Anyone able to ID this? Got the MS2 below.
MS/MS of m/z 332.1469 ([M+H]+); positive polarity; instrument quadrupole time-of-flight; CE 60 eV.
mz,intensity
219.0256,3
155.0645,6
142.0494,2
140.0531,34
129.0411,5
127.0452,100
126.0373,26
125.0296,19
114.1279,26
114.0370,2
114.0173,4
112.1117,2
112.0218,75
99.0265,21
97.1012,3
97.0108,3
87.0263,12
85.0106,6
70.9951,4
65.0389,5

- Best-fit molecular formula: C14H25N3O2S2
- Resolved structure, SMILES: CCc1cnc(CCNS(=O)(=O)N2CC(C)CC(C)C2)s1
